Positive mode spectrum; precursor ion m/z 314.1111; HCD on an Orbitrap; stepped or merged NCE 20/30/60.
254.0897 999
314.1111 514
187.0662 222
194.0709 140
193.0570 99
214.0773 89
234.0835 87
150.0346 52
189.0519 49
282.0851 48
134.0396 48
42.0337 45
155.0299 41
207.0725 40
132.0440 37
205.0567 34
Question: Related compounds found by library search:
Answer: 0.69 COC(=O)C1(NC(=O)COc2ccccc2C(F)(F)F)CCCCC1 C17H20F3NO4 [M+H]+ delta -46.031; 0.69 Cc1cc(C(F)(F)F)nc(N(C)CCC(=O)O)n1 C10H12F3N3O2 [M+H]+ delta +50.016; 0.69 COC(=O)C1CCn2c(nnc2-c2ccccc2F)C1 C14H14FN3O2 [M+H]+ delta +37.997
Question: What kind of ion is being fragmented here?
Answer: [M+H]+
Question: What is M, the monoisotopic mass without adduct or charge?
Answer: 313.1038
Question: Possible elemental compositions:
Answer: C14H14F3N3O2 (0.0 ppm), C12H11N9O2 (+0.8 ppm), C9H20FN5O2S2 (-1.3 ppm); 25 CHNOPSFCl formulas within 5 ppm
Question: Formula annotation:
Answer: C14H14F3N3O2
Question: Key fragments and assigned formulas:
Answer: 282.0851 C13H11F3N3O+, 254.0897 C12H11F3N3+, 234.0835 C12H10F2N3+, 194.0709 C12H8N3+, 189.0519 C9H8F3O+, 155.0299 C8H5F2O+, 132.0440 C8H6NO+, 42.0337 C2H4N+
Question: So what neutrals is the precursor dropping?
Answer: CH4O (methanol) to 282.0851
Question: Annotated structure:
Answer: COC(C(=O)Nc1cnn(C)c1)c1ccccc1C(F)(F)F
